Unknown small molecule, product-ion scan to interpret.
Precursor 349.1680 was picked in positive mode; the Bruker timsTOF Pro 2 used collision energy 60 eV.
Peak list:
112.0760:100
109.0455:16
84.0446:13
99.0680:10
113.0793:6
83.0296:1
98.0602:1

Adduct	[M+H]+
Neutral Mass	348.1598
Diagnostic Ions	109.0455 = fluorobenzyl
Formula	C17H21FN4O3
Smiles	Cc1noc(C2C(C)OCCN2CC(=O)NCc2ccc(F)cc2)n1
